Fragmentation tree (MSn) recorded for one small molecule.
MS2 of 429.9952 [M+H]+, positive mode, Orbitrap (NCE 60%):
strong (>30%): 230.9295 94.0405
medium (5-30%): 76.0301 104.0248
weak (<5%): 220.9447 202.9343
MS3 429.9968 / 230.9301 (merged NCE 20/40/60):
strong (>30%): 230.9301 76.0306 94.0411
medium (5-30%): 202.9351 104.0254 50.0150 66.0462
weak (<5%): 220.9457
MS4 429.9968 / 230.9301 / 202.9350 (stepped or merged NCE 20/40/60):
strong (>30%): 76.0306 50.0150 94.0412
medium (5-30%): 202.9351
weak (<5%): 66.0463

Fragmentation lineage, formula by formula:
C16H17INO3S+, minus C9H13NO2S gives C7H4IO+, minus CO gives C6H4I+
{"formula": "C16H16INO3S", "smiles": "c1ccc(C(=O)Nc2sc(C(C)C)cc2C(=O)OC)c(I)c1"}
